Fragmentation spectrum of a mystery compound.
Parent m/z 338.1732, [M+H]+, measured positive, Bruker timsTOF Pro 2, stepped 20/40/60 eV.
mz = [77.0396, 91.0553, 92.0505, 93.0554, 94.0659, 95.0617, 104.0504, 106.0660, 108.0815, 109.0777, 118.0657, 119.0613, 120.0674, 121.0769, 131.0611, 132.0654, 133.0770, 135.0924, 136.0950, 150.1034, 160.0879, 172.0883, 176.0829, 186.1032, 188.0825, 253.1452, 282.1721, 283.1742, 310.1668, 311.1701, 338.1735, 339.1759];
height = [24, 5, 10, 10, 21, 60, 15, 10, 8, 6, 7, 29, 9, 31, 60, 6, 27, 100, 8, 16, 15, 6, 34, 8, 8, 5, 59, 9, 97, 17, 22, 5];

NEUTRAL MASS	337.1651
FORMULA	C17H19N7O
SMILES	Cn1cc(CC2CN(C(=O)Cn3nnnc3-c3ccccc3)C2)cn1
